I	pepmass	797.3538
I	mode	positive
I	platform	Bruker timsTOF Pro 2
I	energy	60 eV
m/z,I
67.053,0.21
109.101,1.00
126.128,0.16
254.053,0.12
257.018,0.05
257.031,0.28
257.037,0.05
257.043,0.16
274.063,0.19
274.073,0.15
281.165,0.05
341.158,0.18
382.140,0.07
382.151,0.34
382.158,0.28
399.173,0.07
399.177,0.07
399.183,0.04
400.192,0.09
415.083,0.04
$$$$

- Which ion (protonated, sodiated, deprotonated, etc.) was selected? [2M+H]+
- Annotation, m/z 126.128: C8H16N+
- Molecular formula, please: C19H22F4N4O
- What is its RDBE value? 9
- Write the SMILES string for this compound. CC1(CN)CCC(NC(=O)c2cnn(-c3ccccc3F)c2C(F)(F)F)CC1
